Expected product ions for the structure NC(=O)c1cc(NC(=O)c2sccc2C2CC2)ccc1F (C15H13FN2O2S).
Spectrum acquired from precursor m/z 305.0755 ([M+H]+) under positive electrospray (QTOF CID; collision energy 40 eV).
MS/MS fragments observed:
w [below 5%]: 245.0312 133.0407 77.0387 [C6H5+] 288.0500 [C15H11FNO2S+]
m [5-30%]: 232.0233 [C12H7FNOS+] 79.0546 97.0113 164.0152 [C8H3FNO2+] 204.0281 [C11H7FNS+]
s [above 30% of base peak]: 123.0272 151.0219
Collision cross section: 165.5
